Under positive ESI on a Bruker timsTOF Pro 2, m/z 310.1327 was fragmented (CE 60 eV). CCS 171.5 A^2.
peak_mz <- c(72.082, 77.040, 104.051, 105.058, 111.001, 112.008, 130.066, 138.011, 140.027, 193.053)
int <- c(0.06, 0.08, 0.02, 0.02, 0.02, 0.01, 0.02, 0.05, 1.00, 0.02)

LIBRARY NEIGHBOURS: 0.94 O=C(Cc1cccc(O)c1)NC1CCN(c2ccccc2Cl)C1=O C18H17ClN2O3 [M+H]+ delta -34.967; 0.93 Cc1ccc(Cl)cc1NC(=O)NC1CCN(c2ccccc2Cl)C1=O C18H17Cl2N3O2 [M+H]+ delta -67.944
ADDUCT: [M+H]+
NEUTRAL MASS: 309.1244
CANDIDATE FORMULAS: C12H21ClFN3O3 (-0.4 ppm), C15H20ClN3O2 (+3.3 ppm), C13H16FN5O3 (+5.5 ppm); 35 CHNOPSFCl formulas within 10 ppm
FORMULA: C15H20ClN3O2
PRECURSOR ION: C15H21ClN3O2+
FRAGMENTS: 140.027 C7H7ClN+, 138.011 C7H5ClN+, 77.040 C6H5+, 72.082 C4H10N+
SMILES: CC(C)C(N)C(=O)NC1CCN(c2ccccc2Cl)C1=O
NAME: (2S)-2-amino-N-[1-(2-chlorophenyl)-2-oxopyrrolidin-3-yl]-3-methylbutanamide
